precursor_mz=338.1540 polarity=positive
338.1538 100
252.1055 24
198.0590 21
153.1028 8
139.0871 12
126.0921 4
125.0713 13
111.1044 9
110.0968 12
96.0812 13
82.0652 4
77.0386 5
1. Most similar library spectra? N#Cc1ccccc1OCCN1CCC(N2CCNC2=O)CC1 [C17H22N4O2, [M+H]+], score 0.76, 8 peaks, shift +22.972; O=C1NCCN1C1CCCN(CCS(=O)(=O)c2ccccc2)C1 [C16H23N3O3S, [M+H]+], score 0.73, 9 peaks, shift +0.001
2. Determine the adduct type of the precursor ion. [M+H]+
3. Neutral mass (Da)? 337.1460
4. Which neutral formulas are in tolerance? C9H23N9OS2 (+0.1 ppm), C16H23N3O3S (+2.1 ppm), C13H25Cl2N5O (+9.2 ppm); 48 CHNOPSFCl formulas within 10 ppm
5. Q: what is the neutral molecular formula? C16H23N3O3S
6. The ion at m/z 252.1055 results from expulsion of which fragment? C3H6N2O
7. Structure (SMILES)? O=C1NCCN1C1CCN(CCS(=O)(=O)c2ccccc2)CC1
8. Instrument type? Bruker timsTOF Pro 2
9. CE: 20/40/60 eV combined
10. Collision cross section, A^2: 176.1
